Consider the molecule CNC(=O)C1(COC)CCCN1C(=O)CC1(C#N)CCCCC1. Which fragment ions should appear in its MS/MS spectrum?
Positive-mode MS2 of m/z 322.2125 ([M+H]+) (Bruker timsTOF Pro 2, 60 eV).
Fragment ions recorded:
m/z 77.0400;2 79.0555;5 80.0508;6 81.0710;11 82.0664;59 84.0821;6 85.0659;8 86.0614;5 93.0712;2 95.0869;25 96.0819;4 100.0768;6 105.0708;5 110.0611;8 114.0922;100 122.0974;3 123.0930;3 124.0766;8 139.0637;3.
Collision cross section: 173.2
